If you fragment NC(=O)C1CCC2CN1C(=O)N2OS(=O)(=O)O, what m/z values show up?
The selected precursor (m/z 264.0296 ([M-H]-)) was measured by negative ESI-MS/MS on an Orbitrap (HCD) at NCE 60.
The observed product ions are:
Masse 41.998, Int. 0.05 = CNO-
Masse 79.957, Int. 0.84 = O3S-
Masse 95.952, Int. 1.00 = O4S-
Masse 96.960, Int. 0.13 = HO4S-
